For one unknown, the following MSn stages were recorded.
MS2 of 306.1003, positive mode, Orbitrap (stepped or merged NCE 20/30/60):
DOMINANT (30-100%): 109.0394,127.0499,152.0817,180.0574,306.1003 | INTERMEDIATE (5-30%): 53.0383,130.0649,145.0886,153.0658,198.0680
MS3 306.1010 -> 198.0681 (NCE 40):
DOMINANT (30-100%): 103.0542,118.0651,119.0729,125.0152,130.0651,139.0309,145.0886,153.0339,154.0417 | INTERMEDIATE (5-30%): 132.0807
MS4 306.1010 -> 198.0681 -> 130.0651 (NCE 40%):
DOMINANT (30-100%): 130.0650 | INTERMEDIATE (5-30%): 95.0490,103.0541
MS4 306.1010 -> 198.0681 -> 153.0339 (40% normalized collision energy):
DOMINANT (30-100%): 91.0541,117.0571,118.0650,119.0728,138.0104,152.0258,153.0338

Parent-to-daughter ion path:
C15H17ClN3O2+ -(C5H4N2O)-> C10H13ClNO+ -(CH5ClO)-> C9H8N+
C15H17ClN3O2+ -(C5H4N2O)-> C10H13ClNO+ -(C2H5O)-> C8H8ClN+
What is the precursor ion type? [M+H]+. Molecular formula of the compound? C15H16ClN3O2. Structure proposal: Cc1cc(C(=O)N2CCOC(c3ccc(Cl)cc3)C2)n[nH]1.
